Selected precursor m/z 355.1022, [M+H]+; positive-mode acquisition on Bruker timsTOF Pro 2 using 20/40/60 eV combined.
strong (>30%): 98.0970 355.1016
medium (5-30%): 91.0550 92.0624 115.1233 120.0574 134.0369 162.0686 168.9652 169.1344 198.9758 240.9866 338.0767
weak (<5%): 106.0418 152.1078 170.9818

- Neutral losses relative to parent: H3N (ammonia) to 338.0767
- Determine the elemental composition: C16H23BrN2O2
- Annotation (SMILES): Cc1ccc(OCCC(=O)N2CCC(N)CC2C)c(Br)c1
